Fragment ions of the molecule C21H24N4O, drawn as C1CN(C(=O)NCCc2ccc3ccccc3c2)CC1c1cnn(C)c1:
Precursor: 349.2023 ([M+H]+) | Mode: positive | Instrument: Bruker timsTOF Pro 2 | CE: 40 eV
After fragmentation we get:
# m/z  RA [%]
93.0577  2
94.0655  10
95.0605  10
108.0812  5
109.0397  3
120.0682  3
123.0920  26
133.0764  8
135.0921  100
150.1027  3
152.1187  7
153.0706  2
155.0858  20
178.0981  20
CCS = 175.7
